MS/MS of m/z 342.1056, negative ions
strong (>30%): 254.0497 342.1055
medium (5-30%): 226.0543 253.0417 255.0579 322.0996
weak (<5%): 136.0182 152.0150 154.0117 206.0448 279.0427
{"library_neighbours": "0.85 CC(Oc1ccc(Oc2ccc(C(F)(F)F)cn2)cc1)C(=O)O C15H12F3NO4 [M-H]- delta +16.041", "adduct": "[M-H]-", "candidate_formulas": "C10H19F2N5O4S (+0.9 ppm), C18H15F2N3O2 (-1.0 ppm), C13H18F5N3S (-3.7 ppm), C12H21Cl2F2N5 (-3.9 ppm), C12H26ClN3O2S2 (-7.6 ppm); 71 CHNOPSFCl formulas within 10 ppm", "formula": "C18H15F2N3O2", "fragments": "322.0996 C18H13FN3O2-", "name": "N-(2,4-difluorophenyl)-2-[3-(propan-2-yl)-1,2,4-oxadiazol-5-yl]benzamide", "smiles": "CC(C)c1noc(-c2ccccc2C(=O)Nc2ccc(F)cc2F)n1", "instrument": "Bruker timsTOF Pro 2", "collision_energy": "stepped 20/40/60 eV", "ccs": "178.5"}
